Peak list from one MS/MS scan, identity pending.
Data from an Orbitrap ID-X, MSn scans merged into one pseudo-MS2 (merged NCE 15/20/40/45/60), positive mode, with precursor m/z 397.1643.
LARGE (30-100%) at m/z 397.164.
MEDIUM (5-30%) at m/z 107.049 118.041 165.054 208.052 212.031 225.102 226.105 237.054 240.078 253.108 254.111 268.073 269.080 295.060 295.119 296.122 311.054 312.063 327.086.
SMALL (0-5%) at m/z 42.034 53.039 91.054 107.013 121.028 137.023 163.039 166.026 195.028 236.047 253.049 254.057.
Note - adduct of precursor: [M+H]+
Neutral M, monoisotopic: 396.1573
What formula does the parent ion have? C23H25O6+
Fragment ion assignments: 327.086 C18H15O6+, 311.054 C17H11O6+, 295.060 C17H11O5+, 269.080 C16H13O4+, 268.073 C16H12O4+, 240.078 C15H12O3+, 237.054 C15H9O3+, 118.041 C8H6O+
What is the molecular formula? C23H24O6
From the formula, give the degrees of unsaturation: 12
SMILES: CCCCCOC(=O)COc1ccc2c(=O)c(-c3ccccc3OC)coc2c1
